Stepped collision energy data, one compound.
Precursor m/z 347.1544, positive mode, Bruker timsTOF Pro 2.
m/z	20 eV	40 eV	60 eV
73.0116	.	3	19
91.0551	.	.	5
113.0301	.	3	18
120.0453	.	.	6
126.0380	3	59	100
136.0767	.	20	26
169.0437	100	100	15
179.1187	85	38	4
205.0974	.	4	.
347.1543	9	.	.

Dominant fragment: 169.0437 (C7H9N2OS+) at low energy, 126.0380 (C6H8NS+) at high energy.
- By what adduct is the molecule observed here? [M+H]+
- Note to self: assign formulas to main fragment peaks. 179.1187 C10H15N2O+; 169.0437 C7H9N2OS+; 136.0767 C8H10NO+; 126.0380 C6H8NS+; 113.0301 C5H7NS+
- Formula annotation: C17H22N4O2S
- Give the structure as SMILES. Cc1cnc(CCNC(=O)N2CCN(c3ccccc3O)CC2)s1
